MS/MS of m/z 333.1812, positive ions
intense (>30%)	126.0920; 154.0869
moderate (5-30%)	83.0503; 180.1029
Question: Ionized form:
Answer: [M+H]+
Question: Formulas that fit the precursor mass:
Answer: C18H24N2O4 (+1.0 ppm), C15H28ClF3O2 (+2.8 ppm), C8H26Cl2N10 (+6.1 ppm), C9H23F3N8S (+6.2 ppm), C10H25FN4O7 (+9.6 ppm); 36 CHNOPSFCl formulas within 10 ppm
Question: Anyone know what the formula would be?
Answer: C18H24N2O4
Question: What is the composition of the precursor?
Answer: C18H25N2O4+
Question: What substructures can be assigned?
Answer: ester, amide, methoxy, benzene ring
Question: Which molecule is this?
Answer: methyl 5-[2-(cyclobutylformamido)propanamido]-2,3-dimethylbenzoate
Question: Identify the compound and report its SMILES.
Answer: COC(=O)c1cc(NC(=O)C(C)NC(=O)C2CCC2)cc(C)c1C
Question: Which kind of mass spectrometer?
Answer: Bruker timsTOF Pro 2
Question: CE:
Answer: 20/40/60 eV combined
Question: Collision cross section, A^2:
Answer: 262.7
